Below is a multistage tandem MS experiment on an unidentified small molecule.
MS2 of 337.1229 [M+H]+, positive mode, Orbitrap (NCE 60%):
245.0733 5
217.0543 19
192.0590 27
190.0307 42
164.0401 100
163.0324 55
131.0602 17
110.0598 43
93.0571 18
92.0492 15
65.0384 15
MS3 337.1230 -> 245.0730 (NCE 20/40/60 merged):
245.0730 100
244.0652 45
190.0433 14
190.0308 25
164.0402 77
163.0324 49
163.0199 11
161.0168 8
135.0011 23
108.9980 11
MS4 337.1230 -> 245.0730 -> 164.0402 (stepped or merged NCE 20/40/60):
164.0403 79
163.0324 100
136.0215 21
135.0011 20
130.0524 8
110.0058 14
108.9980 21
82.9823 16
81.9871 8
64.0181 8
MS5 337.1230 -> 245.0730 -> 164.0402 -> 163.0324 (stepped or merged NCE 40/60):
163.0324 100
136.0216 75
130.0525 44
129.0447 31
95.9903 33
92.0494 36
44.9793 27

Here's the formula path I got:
C17H17N6S+ -(C6H6N)-> C11H11N5S+ -(C3H3N3)-> C8H8N2S+ -(H)-> C8H7N2S+
Candidate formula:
C17H16N6S
Write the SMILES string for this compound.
CCc1nc(Nc2cnn(Cc3ccccn3)c2)c2ccsc2n1
